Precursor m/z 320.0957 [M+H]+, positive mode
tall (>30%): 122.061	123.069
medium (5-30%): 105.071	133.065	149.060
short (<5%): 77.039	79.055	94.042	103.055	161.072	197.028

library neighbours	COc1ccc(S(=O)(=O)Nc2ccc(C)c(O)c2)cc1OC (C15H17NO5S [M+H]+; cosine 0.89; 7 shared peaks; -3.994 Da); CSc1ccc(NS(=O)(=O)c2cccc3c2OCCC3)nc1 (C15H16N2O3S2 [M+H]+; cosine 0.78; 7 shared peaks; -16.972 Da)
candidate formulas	C16H17NO4S (+1.9 ppm), C11H17F4NO3S (+5.9 ppm), C10H22ClNO6S (+8.7 ppm); 58 CHNOPSFCl formulas within 10 ppm
formula	C16H17NO4S
fragments	133.065 C9H9O+; 123.069 C7H9NO+; 122.061 C7H8NO+; 105.071 C8H9+; 79.055 C6H7+
smiles	CC1Cc2cc(S(=O)(=O)N(C)c3cccc(O)c3)ccc2O1
instrument	Bruker timsTOF Pro 2
collision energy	40 eV
